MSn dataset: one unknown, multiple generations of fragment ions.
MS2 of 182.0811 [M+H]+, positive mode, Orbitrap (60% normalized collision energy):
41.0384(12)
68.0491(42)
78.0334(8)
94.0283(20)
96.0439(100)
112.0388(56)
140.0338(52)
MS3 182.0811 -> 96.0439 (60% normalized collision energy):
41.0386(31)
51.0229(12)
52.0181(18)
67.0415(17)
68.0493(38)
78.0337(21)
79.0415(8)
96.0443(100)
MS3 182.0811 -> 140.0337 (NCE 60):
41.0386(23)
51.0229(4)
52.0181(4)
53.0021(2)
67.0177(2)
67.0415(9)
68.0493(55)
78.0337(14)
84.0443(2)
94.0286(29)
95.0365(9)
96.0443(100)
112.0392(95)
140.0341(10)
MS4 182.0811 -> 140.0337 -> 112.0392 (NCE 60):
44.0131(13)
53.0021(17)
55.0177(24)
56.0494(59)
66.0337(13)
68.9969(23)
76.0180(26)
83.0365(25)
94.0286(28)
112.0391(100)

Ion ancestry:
C9H12NO3+ -(C4H6O2)-> C5H6NO+
C9H12NO3+ -(C3H6)-> C6H6NO3+ -(CO)-> C5H6NO2+
Which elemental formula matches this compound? C9H11NO3
Inferred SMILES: O=C(O)c1cncc(OC(C)C)c1
Common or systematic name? 5-Isopropoxynicotinic acid
